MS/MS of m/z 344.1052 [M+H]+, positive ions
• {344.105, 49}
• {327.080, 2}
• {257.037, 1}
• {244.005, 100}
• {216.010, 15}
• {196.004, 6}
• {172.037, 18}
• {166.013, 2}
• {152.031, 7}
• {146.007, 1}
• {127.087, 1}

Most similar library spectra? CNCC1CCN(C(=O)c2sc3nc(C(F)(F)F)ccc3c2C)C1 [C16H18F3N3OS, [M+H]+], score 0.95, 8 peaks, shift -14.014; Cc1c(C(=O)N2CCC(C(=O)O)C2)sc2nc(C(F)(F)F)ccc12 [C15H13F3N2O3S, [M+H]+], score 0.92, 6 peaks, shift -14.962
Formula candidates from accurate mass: C11H18N7O2PS (-0.3 ppm), C15H16F3N3OS (+3.8 ppm), C17H15ClFN5 (-6.1 ppm); 80 CHNOPSFCl formulas within 10 ppm
Formula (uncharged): C15H16F3N3OS
Which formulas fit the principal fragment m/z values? 244.005 C10H5F3NOS+; 216.010 C9H5F3NS+
What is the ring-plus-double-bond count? 8
Which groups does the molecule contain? amide, primary amine, pyridine, pyrrolidine, thiophene, trifluoromethyl
Give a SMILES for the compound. Cc1c(C(=O)N2CCC(CN)C2)sc2nc(C(F)(F)F)ccc12
Instrument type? Bruker timsTOF Pro 2
Energy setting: stepped 20/40/60 eV
